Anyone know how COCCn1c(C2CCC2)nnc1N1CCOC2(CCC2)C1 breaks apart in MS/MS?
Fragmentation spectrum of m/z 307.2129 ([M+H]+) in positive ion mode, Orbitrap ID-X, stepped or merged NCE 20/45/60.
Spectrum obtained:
above 30% of base peak at m/z 307.213 [C16H27N4O2+] 279.182 [C14H23N4O2+] 59.049 [C3H7O+].
5-30% at m/z 251.150 [C12H19N4O2+] 221.140 [C11H17N4O+] 195.124 [C9H15N4O+] 137.082 [C6H9N4+].
below 5% at m/z 257.140.
